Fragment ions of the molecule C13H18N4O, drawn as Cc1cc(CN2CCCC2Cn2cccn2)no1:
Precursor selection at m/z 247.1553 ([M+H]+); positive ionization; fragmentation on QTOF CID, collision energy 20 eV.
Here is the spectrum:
ABUNDANT (30-100%): 179.1185 [C10H15N2O+]
LESS ABUNDANT (5-30%): 96.0817 [C6H10N+] 97.0893 [C6H11N+] 247.1560 [C13H19N4O+]
LOW ABUNDANCE (0-5%): 164.1194 [C9H14N3+]
